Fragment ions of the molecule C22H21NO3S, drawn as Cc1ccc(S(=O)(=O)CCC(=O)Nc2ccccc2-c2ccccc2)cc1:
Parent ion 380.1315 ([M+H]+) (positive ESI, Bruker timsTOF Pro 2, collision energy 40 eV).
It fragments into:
206.097 ... 4%; 170.097 ... 13%; 139.022 ... 100%; 111.027 ... 8%; 91.054 ... 2%; 77.039 ... 3%
